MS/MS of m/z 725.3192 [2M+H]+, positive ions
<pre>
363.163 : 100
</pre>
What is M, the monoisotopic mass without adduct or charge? 362.1554. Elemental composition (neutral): C18H20F2N4O2. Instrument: Bruker timsTOF Pro 2. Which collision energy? 20 eV. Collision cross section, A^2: 259.6.
